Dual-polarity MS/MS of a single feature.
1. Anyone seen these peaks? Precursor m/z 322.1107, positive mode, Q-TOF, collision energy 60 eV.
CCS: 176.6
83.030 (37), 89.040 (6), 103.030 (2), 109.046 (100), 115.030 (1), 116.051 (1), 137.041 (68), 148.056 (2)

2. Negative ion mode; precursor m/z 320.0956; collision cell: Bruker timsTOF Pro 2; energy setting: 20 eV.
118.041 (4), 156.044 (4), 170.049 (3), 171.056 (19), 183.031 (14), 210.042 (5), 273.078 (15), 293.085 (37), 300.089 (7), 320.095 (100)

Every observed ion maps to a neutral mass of 321.1034 from 322.1107 as [M+H]+; 321.1029 from 320.0956 as [M-H]-.
{"formula": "C17H12FN5O", "fragments": "from the [M+H]+ precursor, 137.041 C8H6FO+, 109.046 C7H6F+", "smiles": "Cc1ccc(C(=O)Nc2cnn(-c3ncccc3C#N)c2)c(F)c1"}
